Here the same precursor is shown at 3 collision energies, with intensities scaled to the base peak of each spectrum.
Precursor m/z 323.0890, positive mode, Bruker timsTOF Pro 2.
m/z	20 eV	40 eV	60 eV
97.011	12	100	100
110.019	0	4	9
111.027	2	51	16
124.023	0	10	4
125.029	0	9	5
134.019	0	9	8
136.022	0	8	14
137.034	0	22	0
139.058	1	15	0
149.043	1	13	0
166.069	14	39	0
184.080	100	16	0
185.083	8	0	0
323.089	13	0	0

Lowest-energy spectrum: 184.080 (C9H14NOS+) on top. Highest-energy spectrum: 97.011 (C5H5S+) on top.
Adduct	[M+H]+
Fragments	184.080 C9H14NOS+; 166.069 C9H12NS+; 149.043 C9H9S+; 139.058 C8H11S+; 136.022 C7H6NS+; 124.023 C6H6NS+; 111.027 C6H7S+; 97.011 C5H5S+
Formula	C15H18N2O2S2
Name	2-methyl-6-(thiophen-3-yl)-N-[(thiophen-3-yl)methyl]morpholine-4-carboxamide
Smiles	CC1CN(C(=O)NCc2ccsc2)CC(c2ccsc2)O1
